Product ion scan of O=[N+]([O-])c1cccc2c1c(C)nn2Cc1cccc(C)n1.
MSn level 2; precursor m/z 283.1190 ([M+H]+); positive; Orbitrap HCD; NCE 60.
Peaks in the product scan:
# mz|I
53.038|23
77.038|115
79.054|965
94.065|90
95.049|124
105.044|46
106.065|1000
107.072|629
124.075|665
131.060|49
144.068|85
145.076|29
236.119|24
